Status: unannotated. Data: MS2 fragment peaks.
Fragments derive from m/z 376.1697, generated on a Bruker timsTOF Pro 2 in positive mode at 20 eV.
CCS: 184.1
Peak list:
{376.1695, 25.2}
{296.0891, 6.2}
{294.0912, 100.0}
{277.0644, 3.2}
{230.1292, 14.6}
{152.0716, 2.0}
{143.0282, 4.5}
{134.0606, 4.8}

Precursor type [M+H]+; M(neutral) = 376.1697 - 1.0073 = 375.1624 Da.
formula_candidates=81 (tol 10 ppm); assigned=C19H25N3O3S; error=+2.0 ppm; rdbe=9
Annotated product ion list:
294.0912 C13H16N3O3S+, loss of C6H10
277.0644 C13H13N2O3S+, loss of C6H13N
143.0282 C5H7N2OS+, loss of C14H19NO2
134.0606 C8H8NO+, loss of C11H18N2O2S
Fragment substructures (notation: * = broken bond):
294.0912 *n1c(S(=O)(=O)Cc2ccc(C(N)=O)cc2)nc(C)c1C
277.0644 *C(=O)c1ccc(CS(=O)(=O)c2nc(C)c(C)n2*)cc1
134.0606 *Cc1ccc(C(N)=O)cc1
The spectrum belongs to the C19H25N3O3S compound Cc1nc(S(=O)(=O)Cc2ccc(C(N)=O)cc2)n(C2CCCCC2)c1C.
